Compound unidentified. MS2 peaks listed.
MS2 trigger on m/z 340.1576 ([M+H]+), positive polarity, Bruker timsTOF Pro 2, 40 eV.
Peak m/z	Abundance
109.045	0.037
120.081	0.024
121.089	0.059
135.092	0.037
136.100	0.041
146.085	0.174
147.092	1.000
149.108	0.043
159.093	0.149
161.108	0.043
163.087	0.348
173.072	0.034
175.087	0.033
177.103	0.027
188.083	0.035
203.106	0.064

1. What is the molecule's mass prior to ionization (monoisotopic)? 339.1495
2. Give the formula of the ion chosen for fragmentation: C18H19FN5O+
3. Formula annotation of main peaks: 188.083 C10H10N3O+; 163.087 C9H11N2O+; 109.045 C7H6F+
4. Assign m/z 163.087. C9H11N2O+
5. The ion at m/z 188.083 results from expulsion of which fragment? C8H9FN2
6. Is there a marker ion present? 109.045 = fluorobenzyl
7. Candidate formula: C18H18FN5O
8. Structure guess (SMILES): Cc1cc(C)c(NC(=O)c2cn(Cc3cccc(F)c3)nn2)c(C)n1
